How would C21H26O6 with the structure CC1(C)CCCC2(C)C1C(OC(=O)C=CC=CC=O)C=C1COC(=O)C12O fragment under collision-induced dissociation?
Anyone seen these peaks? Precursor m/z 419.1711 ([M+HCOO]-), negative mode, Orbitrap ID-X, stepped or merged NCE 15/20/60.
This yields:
    44.9978   629 CHO2-
    81.0343   147 C5H5O-
    125.0241   999 C6H5O3-
    263.1277   27 C15H19O4-
    419.1673   51
